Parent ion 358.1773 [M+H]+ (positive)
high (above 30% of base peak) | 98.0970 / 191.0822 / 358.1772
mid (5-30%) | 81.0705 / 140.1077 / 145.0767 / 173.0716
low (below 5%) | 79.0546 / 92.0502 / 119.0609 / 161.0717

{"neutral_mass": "357.1689", "formula": "C19H23N3O4", "fragments": "191.0822 C10H11N2O2+; 173.0716 C10H9N2O+; 161.0717 C9H9N2O+; 145.0767 C9H9N2+; 140.1077 C8H14NO+; 98.0970 C6H12N+; 81.0705 C6H9+; 79.0546 C6H7+", "smiles": "C(C)(=O)NC(C(=O)OCc1cc(=O)n2cc(C)ccc2n1)C1CCCC1", "instrument": "Bruker timsTOF Pro 2", "collision_energy": "20/40/60 eV combined", "ccs": "186.0"}
